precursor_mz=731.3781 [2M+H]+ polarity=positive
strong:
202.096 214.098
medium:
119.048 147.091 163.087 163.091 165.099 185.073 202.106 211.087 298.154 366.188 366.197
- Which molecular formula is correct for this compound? C20H23N5O2
- Key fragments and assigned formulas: 298.154 C17H20N3O2+, 214.098 C12H12N3O+, 211.087 C13H11N2O+, 202.096 C11H12N3O+, 163.087 C9H11N2O+, 147.091 C9H11N2+, 119.048 C8H7O+
- Resolved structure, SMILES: c1ccc(C(=O)NCC2CCCOC2c2cn[nH]c2)cc1Cn1ccnc1
- MS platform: Bruker timsTOF Pro 2
- Which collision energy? 60 eV
- CCS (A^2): 262.8
